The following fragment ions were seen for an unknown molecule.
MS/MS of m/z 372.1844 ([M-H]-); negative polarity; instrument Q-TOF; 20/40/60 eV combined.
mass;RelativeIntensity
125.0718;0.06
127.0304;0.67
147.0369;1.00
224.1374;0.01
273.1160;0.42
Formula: C19H24FN5O2
Smiles: CC(C)(C)NC(=O)N1CCC(NC(=O)c2cc3nccnc3cc2F)CC1
Name: N-[1-(tert-butylcarbamoyl)piperidin-4-yl]-7-fluoroquinoxaline-6-carboxamide
